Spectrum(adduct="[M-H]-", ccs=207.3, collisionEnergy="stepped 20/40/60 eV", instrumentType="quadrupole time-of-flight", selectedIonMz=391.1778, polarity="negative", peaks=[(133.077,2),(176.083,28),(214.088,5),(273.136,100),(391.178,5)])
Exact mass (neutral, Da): 392.1848. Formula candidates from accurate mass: C22H24N4O3 (+0.6 ppm), C18H29FO8 (+1.1 ppm), C16H30Cl2N6O (-1.9 ppm), C17H30F2N4S2 (-7.4 ppm), C20H34Cl2O3 (-8.7 ppm); 92 CHNOPSFCl formulas within 10 ppm. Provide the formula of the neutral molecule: C22H24N4O3. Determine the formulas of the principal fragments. 273.136 C14H17N4O2-; 214.088 C13H12NO2-; 176.083 C9H10N3O-. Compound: N-[3-(2-oxoimidazolidin-1-yl)phenyl]-1-(2-phenylacetyl)pyrrolidine-2-carboxamide. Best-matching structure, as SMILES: C(=O)(Cc1ccccc1)N1CCCC1C(=O)Nc1cccc(N2CCNC2=O)c1.
